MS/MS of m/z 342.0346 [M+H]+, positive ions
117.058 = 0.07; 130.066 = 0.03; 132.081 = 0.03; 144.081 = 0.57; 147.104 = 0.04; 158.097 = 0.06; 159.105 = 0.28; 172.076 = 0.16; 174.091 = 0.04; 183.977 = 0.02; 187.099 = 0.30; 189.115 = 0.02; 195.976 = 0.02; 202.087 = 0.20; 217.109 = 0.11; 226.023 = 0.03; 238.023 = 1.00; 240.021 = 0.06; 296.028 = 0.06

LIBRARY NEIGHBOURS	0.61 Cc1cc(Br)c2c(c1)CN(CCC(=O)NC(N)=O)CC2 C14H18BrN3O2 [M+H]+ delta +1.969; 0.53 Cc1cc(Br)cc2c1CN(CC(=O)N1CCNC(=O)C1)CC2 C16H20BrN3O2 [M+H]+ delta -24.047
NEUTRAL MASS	341.0263
FORMULA	C14H16BrNO4
SMILES	CC1(C)CN(C(=O)COCC(=O)O)c2ccc(Br)cc21
NAME	2-[2-(5-bromo-3,3-dimethyl-2,3-dihydro-1H-indol-1-yl)-2-oxoethoxy]acetic acid
INSTRUMENT	Bruker timsTOF Pro 2
COLLISION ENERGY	40 eV
